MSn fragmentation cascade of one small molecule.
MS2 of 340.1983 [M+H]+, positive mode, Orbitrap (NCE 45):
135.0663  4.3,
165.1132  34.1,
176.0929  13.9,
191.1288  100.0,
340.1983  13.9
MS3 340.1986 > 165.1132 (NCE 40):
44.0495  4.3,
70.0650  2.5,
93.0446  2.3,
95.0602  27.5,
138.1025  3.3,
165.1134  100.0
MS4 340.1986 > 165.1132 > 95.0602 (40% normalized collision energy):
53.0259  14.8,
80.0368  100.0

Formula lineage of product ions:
C16H22N9+ -(C8H9N5)-> C8H13N4+
{"formula": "C16H21N9", "smiles": "Cc1nnc2ccc(N3CCN(c4cc(N(C)C)ncn4)CC3)nn12"}
